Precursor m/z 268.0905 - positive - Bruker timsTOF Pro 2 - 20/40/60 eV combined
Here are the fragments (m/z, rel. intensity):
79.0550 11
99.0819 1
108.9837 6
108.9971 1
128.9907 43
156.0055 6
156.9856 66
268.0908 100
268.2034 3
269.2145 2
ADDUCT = [M+H-NH3]+
NEUTRAL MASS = 284.1092
FORMULA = C14H18ClFN2O
GROUPS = amide; primary amine; benzene ring; aryl fluoride; aryl chloride
SMILES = NCC(NC(=O)c1ccc(F)cc1Cl)C1CCCC1
